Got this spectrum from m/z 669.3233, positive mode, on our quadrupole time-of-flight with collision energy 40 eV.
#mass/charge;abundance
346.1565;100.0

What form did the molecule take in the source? [2M+Na]+. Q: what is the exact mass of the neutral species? 323.1667. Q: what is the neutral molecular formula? C16H25N3O2S.
